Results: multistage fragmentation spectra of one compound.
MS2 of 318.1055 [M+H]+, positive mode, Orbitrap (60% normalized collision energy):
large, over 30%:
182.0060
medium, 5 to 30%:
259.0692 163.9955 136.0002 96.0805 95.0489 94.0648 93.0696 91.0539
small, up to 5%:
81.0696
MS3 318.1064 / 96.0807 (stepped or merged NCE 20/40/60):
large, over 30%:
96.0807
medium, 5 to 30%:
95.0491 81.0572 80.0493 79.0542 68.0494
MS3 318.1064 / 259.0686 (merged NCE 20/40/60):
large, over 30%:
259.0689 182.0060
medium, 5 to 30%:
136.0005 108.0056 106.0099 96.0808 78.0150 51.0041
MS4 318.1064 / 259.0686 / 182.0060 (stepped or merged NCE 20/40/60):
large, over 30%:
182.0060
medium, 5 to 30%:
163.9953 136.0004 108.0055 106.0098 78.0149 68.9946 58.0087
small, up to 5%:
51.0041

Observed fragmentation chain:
C13H15F3N3O3+, minus C7H5F3N2O3 gives C6H10N+
C13H15F3N3O3+, minus C2H5NO gives C11H10F3N2O2+, minus C3H8FN gives C8H2F2NO2+
Formula: C13H14F3N3O3. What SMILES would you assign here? FC(F)(F)c1nc(C(=O)N2CCC3NC(=O)CCC3C2)co1.
